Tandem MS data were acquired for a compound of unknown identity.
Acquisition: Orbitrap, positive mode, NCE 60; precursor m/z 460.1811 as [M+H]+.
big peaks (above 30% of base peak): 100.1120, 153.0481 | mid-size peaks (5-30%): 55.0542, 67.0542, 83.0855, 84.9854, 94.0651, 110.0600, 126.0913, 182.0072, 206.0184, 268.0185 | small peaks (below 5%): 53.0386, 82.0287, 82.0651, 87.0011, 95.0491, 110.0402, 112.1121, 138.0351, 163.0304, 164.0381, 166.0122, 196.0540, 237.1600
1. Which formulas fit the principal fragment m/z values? 126.0913 C7H12NO+; 100.1120 C6H14N+; 67.0542 C5H7+
2. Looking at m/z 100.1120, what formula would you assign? C6H14N+
3. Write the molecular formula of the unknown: C22H26FN5O3S
4. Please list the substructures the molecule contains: amide, benzene ring, piperidine, aryl fluoride
5. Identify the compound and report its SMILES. CC1CCN(C(=O)C2CCCN(C(=O)c3nnc(C(=O)Nc4ccc(F)cc4)s3)C2)CC1
